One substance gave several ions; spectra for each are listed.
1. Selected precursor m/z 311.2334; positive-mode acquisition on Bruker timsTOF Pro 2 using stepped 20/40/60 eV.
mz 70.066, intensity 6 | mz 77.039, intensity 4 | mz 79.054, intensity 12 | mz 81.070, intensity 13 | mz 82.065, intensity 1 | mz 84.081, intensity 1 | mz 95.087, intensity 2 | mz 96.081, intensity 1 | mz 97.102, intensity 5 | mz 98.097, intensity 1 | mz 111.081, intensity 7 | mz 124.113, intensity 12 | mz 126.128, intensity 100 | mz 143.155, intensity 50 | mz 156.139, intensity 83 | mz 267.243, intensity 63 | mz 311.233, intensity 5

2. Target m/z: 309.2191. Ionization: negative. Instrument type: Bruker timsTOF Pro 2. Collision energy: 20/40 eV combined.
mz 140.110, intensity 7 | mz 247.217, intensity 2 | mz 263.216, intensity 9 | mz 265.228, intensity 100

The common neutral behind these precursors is 310.2261 from 311.2334 as [M+H]+; 310.2264 from 309.2191 as [M-H]-.
Q: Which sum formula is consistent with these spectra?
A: C17H30N2O3
Q: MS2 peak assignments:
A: from the [M-H]- precursor, 263.216 C16H27N2O-, 140.110 C8H14NO-
Q: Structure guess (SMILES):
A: CC(NC(=O)C1(C(=O)O)CCCCCC1)C1CCN(C)CC1
Q: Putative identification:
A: 1-{[1-(1-methylpiperidin-4-yl)ethyl]carbamoyl}cycloheptane-1-carboxylic acid
